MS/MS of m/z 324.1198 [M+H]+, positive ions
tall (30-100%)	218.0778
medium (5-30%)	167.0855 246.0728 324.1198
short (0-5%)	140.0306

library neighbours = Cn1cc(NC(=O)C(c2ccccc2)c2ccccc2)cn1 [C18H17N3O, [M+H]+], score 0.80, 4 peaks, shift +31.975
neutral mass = 323.1122
formula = C20H15F2NO
precursor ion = C20H16F2NO+
rdbe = 13
smiles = c1cccc(C(C(=O)Nc2c(F)cccc2F)c2ccccc2)c1
instrument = Orbitrap ID-X
collision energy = NCE 30
